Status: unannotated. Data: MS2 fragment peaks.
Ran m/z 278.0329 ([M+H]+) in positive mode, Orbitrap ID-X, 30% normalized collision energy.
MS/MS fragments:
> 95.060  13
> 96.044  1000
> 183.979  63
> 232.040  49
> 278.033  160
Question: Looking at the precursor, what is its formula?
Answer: C12H9ClN3O3+
Question: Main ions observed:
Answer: 232.040 C12H9ClN2O+, 183.979 C7H3ClNO3+, 96.044 C5H6NO+
Question: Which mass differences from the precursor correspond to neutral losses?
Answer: NO2 (a nitro radical) to 232.040
Question: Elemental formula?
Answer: C12H8ClN3O3
Question: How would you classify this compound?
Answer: Benzenoids > Benzene and substituted derivatives > Benzoic acids and derivatives
Question: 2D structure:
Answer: O=C(Nc1ccncc1)c1cc([N+](=O)[O-])ccc1Cl
